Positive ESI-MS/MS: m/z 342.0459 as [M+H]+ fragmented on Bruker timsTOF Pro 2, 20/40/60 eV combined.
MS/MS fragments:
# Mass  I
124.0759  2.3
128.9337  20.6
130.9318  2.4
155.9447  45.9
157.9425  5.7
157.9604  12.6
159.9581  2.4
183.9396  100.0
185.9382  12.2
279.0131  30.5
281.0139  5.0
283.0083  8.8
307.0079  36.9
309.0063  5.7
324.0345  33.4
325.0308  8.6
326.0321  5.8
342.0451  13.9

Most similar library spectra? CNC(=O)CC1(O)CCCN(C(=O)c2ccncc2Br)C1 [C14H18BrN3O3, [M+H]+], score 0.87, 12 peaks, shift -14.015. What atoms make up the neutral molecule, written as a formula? C13H16BrN3O3. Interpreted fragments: 324.0345 C13H15BrN3O2+; 307.0079 C13H12BrN2O2+; 283.0083 C11H12BrN2O2+; 279.0131 C12H12BrN2O+; 183.9396 C6H3BrNO+; 157.9604 C5H5BrN+; 155.9447 C5H3BrN+. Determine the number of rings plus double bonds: 7. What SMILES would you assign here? NC(=O)CC1(O)CCCN(C(=O)c2ccncc2Br)C1.
